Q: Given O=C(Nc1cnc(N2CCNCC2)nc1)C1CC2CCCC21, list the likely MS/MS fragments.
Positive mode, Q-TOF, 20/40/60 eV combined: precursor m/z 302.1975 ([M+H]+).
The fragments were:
302.1983;100 <C16H24N5O+>, 191.0935;45 <C9H11N4O+>, 137.0827;44 <C6H9N4+>, 259.1560;40 <C14H19N4O+>, 110.0715;12, 138.0754;7, 136.0760;6 <C8H10NO+>, 163.0984;4 <C8H11N4+>
